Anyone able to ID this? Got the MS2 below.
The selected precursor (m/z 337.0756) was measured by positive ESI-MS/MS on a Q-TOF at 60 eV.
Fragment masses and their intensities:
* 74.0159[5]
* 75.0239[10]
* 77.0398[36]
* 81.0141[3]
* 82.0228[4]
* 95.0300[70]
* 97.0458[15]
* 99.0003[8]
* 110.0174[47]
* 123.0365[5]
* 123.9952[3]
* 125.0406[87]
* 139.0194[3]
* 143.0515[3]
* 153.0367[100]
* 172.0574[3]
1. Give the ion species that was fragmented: [M+H]+
2. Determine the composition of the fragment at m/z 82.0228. C5H3F+
3. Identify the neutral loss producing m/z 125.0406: C9H9ClN2O2
4. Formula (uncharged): C16H14ClFN2O3
5. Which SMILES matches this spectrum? O=C(NC)c1cc(NC(=O)c2ccc(F)c(OC)c2)ccc1Cl
